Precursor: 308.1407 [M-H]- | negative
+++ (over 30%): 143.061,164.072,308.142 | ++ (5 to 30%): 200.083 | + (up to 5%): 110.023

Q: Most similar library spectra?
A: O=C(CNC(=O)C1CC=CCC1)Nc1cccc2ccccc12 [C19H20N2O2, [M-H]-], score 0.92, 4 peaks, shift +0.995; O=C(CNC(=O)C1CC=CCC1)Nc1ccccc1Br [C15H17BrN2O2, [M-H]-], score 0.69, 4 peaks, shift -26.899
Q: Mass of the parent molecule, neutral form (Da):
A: 309.1477
Q: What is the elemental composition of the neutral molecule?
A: C18H19N3O2
Q: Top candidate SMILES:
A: O=C(CNC(=O)C1CC=CCC1)Nc1cccc2cccnc12
Q: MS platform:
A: Bruker timsTOF Pro 2
Q: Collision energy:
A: 20 eV
Q: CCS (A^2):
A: 176.6
